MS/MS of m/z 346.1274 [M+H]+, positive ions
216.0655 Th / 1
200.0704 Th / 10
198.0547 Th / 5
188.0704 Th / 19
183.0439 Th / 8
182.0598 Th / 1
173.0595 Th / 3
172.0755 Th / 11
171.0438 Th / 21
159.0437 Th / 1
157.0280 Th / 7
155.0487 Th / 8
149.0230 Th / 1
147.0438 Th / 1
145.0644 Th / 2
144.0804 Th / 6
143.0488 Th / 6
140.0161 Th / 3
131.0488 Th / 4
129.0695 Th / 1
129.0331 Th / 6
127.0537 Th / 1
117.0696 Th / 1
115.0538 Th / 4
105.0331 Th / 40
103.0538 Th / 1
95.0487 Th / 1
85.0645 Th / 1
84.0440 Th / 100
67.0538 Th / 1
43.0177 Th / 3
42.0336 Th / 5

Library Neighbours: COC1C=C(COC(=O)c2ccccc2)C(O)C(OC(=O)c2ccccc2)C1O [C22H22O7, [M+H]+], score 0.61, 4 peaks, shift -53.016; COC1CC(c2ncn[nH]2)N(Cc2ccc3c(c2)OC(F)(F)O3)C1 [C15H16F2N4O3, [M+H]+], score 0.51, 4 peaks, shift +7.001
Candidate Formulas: C13H20ClN5O4 (-0.7 ppm), C18H19NO6 (-3.2 ppm), C14H15N7O4 (+4.6 ppm), C14H16ClN9 (-4.6 ppm); 33 CHNOPSFCl formulas within 5 ppm
Formula: C18H19NO6
Fragments: 200.0704 C12H10NO2+, 188.0704 C11H10NO2+, 183.0439 C12H7O2+, 172.0755 C11H10NO+, 171.0438 C11H7O2+, 155.0487 C11H7O+, 105.0331 C7H5O+, 84.0440 C4H6NO+
Smiles: C1(C)=C(C(=O)OCC2CCCO2)C2(O)C(=O)c3ccccc3C2(O)N1
Instrument: Orbitrap ID-X
Collision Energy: 60% (normalized)
